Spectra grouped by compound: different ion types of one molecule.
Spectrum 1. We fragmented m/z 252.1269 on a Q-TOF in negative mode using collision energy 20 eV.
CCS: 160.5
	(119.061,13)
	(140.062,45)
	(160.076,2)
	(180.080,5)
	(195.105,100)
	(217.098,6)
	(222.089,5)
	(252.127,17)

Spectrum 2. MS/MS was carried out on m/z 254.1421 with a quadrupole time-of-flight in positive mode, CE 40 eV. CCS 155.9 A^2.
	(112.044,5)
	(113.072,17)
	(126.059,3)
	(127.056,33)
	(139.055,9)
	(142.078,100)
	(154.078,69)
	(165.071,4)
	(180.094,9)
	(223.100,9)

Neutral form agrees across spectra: 253.1342 from 252.1269 as [M-H]-; 253.1348 from 254.1421 as [M+H]+.
What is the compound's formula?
C11H16FN5O
Main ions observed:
from the [M+H]+ precursor, 223.100 C10H12FN4O+; 180.094 C9H11FN3+; 154.078 C7H9FN3+; 142.078 C6H9FN3+; 113.072 C5H9N2O+
Output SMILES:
CCc1ncnc(N2CC(NC(=O)NC)C2)c1F
